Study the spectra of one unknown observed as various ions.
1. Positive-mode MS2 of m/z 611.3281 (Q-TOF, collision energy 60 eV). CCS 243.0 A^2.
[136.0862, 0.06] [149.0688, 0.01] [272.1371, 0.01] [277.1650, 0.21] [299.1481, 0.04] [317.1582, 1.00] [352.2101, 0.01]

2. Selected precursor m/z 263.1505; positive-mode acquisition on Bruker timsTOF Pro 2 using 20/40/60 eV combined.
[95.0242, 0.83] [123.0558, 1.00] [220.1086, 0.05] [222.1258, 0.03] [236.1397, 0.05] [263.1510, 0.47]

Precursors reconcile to 294.1694 from 611.3281 as [2M+Na]+, 294.1694 from 263.1505 as [M+H-CH3OH]+.
Give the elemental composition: C14H22N4O3. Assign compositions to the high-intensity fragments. from the [2M+Na]+ precursor, 317.1582 C14H22N4NaO3+, 299.1481 C14H20N4NaO2+, 136.0862 C7H10N3+. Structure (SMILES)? CCn1cc(C(=O)N2CCCC2(COC)C(=O)NC)cn1.
